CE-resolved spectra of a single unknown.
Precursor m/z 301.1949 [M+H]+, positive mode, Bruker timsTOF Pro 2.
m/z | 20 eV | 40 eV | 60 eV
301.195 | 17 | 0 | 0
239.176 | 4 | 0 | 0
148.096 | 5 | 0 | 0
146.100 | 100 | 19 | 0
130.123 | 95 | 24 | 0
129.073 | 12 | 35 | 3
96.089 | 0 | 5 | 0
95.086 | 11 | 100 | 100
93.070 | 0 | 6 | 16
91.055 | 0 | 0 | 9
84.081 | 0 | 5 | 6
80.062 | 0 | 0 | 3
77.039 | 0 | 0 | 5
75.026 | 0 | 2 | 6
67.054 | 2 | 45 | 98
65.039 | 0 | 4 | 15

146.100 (C7H16NS+) is most intense at low collision energy but is overtaken by 95.086 (C7H11+) at high collision energy.
1. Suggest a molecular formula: C15H28N2O2S
2. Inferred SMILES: C1CCCC(NC(=O)NC2CCC(SCC)C2)C1CO
